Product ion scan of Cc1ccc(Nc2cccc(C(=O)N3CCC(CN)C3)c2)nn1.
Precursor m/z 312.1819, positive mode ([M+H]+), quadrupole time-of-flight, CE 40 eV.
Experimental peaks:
strong (>30%): 184.088 [C11H10N3+] 212.083 [C12H10N3O+]
medium (5-30%): 143.061 [C9H7N2+] 156.069 [C10H8N2+] 157.076 [C10H9N2+]
weak (<5%): 169.064 [C12H9O+] 183.080
